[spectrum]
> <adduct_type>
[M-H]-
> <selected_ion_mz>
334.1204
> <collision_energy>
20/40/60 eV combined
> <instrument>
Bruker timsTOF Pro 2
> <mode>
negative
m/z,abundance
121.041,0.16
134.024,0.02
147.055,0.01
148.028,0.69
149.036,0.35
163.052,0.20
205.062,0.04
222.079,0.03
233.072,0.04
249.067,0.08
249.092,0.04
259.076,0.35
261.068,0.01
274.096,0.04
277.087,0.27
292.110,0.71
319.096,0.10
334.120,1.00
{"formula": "C19H17N3O3", "precursor_ion": "C19H16N3O3-", "smiles": "COc1ccc(NC(C)=O)c(NC(=O)c2nccc3ccccc23)c1"}
